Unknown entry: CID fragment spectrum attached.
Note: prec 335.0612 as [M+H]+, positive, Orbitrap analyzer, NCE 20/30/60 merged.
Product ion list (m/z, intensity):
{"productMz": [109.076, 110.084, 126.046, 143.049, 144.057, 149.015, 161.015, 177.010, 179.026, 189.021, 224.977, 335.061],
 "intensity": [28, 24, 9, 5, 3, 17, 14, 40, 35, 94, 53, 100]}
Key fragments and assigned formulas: 224.977 C10H6ClO2S+; 110.084 C6H10N2+; 109.076 C6H9N2+
Composition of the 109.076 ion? C6H9N2+
Proposed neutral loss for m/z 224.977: C6H10N2
Molecular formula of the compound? C16H15ClN2O2S
What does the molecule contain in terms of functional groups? benzene ring; imidazole; aryl chloride
Proposed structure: CCc1nc(C)cn1S(=O)(=O)c1ccc(Cl)c2ccccc12
